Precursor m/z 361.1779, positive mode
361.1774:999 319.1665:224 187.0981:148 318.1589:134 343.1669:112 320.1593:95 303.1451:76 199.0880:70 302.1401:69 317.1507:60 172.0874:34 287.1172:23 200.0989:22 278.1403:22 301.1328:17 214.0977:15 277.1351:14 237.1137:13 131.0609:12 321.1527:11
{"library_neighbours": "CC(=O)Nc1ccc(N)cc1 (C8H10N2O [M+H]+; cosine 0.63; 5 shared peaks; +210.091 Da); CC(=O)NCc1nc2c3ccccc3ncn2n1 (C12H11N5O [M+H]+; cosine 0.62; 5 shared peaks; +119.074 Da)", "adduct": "[M+H]+", "formula": "C20H20N6O", "fragments": "343.1669 C20H19N6+, 319.1665 C18H19N6+, 317.1507 C18H17N6+, 302.1401 C18H16N5+", "smiles": "CC(=O)Nc1ccc(Nc2cc(C)nc3c4c(C)cc(C)nc4nn23)cc1", "instrument": "Bruker timsTOF Pro 2", "collision_energy": "40 eV", "ccs": "195.6"}
